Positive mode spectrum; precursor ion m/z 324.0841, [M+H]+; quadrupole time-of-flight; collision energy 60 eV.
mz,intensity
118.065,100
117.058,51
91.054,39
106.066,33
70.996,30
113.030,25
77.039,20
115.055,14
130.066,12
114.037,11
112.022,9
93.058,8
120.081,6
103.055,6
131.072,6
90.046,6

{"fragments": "118.065 C8H8N+, 117.058 C8H7N+, 113.030 C5H7NS+, 106.066 C7H8N+, 91.054 C7H7+", "formula": "C14H17N3O2S2", "rdbe": "8", "groups": "aniline nitrogen; sulfonamide; benzene ring; thiazole", "smiles": "Cc1nc(C)c(S(=O)(=O)N2CC(Nc3ccccc3)C2)s1"}
